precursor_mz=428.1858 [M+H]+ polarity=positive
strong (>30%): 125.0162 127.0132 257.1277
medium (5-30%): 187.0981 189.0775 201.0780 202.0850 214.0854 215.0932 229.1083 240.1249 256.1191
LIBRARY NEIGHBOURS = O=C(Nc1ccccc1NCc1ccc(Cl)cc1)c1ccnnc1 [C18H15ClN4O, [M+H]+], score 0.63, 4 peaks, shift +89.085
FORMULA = C22H26ClN5O2
DIAGNOSTIC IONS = 125.0162 = chlorobenzyl
SMILES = CCOC(=O)c1cnc2c(c(C)nn2C)c1N1CCN(Cc2ccc(Cl)cc2)CC1
INSTRUMENT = Bruker timsTOF Pro 2
COLLISION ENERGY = 40 eV
CCS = 202.8
